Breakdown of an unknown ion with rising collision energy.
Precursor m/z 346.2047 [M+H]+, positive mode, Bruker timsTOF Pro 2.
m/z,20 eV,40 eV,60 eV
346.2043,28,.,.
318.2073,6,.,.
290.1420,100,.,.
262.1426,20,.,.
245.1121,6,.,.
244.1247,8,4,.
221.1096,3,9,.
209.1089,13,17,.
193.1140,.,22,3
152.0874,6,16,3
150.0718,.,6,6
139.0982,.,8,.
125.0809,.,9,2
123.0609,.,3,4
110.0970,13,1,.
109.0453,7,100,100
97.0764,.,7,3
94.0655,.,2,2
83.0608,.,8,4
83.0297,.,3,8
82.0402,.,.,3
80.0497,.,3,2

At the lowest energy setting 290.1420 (C14H17FN5O+) is the base peak; at the highest, 109.0453 (C7H6F+) is.
What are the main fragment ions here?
290.1420 C14H17FN5O+; 209.1089 C11H14FN2O+; 193.1140 C11H14FN2+; 152.0874 C9H11FN+; 109.0453 C7H6F+
Molecular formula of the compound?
C18H24FN5O
Identify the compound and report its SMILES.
CC(C)(C)n1cc(CN2CCN(Cc3cccc(F)c3)C(=O)C2)nn1
